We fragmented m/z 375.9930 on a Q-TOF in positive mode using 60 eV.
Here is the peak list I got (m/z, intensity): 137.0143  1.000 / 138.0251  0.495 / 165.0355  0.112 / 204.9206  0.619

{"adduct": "[M+H]+", "neutral_mass": "374.9873", "formula": "C14H15BrClNO4", "groups": "carboxylic acid; amide; benzene ring; morpholine; aryl chloride; aryl bromide", "smiles": "c1cc(Br)c(CCC(=O)N2CCOC(C(=O)O)C2)cc1Cl"}
